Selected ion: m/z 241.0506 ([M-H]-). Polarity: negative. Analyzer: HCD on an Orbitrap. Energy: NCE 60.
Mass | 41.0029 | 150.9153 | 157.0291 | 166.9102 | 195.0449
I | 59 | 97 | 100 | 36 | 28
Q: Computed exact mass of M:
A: 242.0579
Q: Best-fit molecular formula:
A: C14H10O4
Q: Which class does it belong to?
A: Phenylpropanoids and polyketides / 2-arylbenzofuran flavonoids
Q: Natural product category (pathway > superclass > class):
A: Shikimates and Phenylpropanoids / Isoflavonoids
Q: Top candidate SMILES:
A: c1c(O)cc(-c2cc3ccc(O)cc3o2)cc1O
Q: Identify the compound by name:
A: Moracin M
Q: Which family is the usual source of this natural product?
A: Moraceae
